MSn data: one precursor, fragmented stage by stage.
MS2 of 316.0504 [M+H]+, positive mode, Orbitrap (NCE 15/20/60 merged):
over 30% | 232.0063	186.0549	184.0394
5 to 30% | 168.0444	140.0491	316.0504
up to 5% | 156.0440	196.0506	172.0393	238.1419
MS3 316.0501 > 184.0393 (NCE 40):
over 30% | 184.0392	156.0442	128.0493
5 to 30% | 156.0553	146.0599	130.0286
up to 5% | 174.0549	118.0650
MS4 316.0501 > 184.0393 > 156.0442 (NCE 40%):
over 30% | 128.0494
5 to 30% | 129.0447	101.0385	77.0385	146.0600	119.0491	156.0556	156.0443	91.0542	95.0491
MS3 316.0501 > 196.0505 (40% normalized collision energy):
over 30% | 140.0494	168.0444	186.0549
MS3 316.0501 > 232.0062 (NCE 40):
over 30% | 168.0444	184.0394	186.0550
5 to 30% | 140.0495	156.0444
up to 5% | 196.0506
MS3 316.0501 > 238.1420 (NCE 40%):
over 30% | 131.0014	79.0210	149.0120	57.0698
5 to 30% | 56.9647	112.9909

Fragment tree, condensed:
C13H10N5O3S+ -(C2H4N4)-> C11H6NO3S+
Formula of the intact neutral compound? C13H9N5O3S
Structure, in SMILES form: O=C1Nc2ccc(S(=O)(=O)Nc3ncn[nH]3)c3cccc1c23
